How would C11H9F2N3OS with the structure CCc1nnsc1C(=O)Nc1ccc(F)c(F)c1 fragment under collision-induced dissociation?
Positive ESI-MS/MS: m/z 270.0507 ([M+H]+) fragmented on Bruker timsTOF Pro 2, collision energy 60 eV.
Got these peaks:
<peaks>
101.0203 = 100
100.0092 = 92 (C3H4N2S+)
128.0313 = 56 (C6H4F2N+)
115.0322 = 45 (C4H7N2S+)
113.0202 = 13 (C6H3F2+)
70.9939 = 12
85.0117 = 10
70.9963 = 10
108.0254 = 8
163.0345 = 7
169.0634 = 6
151.0369 = 4
158.0415 = 4 (C7H6F2NO+)
165.0326 = 4
151.0321 = 4
107.0295 = 3
</peaks>
Collision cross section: 155.1
